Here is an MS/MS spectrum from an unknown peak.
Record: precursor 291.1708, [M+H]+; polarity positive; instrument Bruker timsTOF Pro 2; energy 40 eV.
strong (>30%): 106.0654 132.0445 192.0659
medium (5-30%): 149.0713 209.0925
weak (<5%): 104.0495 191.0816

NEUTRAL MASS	290.1630
FORMULA	C16H22N2O3
RDBE	7
GROUPS	ester, amide, methoxy, aniline nitrogen, benzene ring
SMILES	COC(=O)CNc1ccc(C(=O)NC2CCCCC2)cc1
